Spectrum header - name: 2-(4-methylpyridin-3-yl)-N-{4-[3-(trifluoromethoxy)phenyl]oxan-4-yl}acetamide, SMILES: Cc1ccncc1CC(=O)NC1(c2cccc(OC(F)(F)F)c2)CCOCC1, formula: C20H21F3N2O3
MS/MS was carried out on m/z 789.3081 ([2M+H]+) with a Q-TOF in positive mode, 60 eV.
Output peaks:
mz,intensity,formula
395.1581,999,C20H22F3N2O3+
245.0787,169,C12H12F3O2+
215.0681,132,C11H10F3O+
175.0367,37,C8H6F3O+
151.0872,515,
134.0599,50,C8H8NO+
